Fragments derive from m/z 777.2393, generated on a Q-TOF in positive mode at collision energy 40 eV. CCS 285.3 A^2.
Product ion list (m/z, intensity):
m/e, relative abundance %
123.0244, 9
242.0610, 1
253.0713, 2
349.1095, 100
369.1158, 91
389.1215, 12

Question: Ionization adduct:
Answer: [2M+H]+
Question: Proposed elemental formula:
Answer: C19H15F3N4O2
Question: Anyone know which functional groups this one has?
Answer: amide, benzene ring, pyrazole, aryl fluoride
Question: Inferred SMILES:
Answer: Cc1[nH]nc(C(F)F)c1NC(=O)c1cccc(NC(=O)c2ccc(F)cc2)c1
